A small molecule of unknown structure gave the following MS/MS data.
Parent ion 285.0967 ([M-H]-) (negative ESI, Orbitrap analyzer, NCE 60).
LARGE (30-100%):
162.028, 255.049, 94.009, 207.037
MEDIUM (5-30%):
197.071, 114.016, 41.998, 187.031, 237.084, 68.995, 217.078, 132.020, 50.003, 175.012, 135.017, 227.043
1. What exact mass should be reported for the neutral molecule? 286.1041
2. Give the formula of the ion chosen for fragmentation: C12H12F3N4O-
3. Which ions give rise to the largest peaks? 255.049 C10H6F3N4O-, 175.012 C6H2F3N2O-, 162.028 C5H3F3N3-, 132.020 C6H2N3O-, 114.016 C5H2F2N-, 68.995 CF3-, 50.003 C3N-, 41.998 CNO-
4. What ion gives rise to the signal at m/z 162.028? C5H3F3N3-
5. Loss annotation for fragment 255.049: C2H6
6. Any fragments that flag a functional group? 41.998 = cyanate
7. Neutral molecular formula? C12H13F3N4O
8. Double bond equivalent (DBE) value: 7
9. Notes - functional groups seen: lactam, trifluoromethyl
10. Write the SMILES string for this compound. CCC(C)C1=NN(c2ccc(C(F)(F)F)nn2)C(=O)C1
